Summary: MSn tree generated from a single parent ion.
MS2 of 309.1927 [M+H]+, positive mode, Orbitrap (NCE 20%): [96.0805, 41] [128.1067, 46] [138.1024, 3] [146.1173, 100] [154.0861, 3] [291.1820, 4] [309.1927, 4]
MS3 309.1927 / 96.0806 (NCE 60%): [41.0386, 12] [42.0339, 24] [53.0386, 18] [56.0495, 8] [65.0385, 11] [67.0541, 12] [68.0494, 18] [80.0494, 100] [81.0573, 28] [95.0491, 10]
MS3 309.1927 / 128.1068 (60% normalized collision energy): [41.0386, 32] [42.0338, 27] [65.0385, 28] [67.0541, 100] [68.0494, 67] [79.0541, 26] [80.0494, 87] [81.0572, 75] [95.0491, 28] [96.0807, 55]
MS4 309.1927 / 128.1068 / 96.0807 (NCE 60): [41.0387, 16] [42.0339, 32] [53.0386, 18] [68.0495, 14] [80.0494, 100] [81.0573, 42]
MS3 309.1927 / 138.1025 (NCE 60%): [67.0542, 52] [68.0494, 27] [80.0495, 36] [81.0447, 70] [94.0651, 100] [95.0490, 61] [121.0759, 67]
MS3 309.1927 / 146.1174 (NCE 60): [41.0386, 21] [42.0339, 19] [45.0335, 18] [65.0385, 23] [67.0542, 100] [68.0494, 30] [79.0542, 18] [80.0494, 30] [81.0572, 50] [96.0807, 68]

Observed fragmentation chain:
C15H25N4O3+, minus C9H15N3O3 gives C6H10N+
C15H25N4O3+, minus C8H11N3O2 gives C7H14NO+, minus CH4O gives C6H10N+
C15H25N4O3+, minus C8H13NO3 gives C7H12N3+
C15H25N4O3+, minus C8H9N3O gives C7H16NO2+
Formula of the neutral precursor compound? C15H24N4O3. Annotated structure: COCC1(O)CCN(C(=O)NC2CCc3[nH]ncc3C2)CC1.
